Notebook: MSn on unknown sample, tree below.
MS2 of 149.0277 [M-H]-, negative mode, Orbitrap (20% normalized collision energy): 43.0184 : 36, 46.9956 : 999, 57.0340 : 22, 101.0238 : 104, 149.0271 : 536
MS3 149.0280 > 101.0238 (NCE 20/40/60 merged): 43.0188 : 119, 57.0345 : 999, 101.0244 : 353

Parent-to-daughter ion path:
C5H9O3S- -(CH4S)-> C4H5O3-
Question: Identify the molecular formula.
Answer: C5H10O3S
Question: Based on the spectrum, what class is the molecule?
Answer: Fatty Acyls
Question: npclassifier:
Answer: Fatty acids; Fatty Acids and Conjugates; Hydroxy fatty acids
Question: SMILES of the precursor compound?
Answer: C(CSC)C(O)C(=O)O
Question: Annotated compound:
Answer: 2-Hydroxy-4-(methylthio)butyric acid
